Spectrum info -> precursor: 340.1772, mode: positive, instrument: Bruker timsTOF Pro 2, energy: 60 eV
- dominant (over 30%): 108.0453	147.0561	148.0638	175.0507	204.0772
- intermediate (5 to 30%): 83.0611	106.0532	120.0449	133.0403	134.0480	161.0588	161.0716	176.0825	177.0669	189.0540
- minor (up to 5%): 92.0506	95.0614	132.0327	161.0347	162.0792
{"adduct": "[M+H]+", "formula": "C18H21N5O2", "smiles": "COc1ccn2c(C(=O)N3CCC(n4ccc(C)n4)CC3)cnc2c1"}
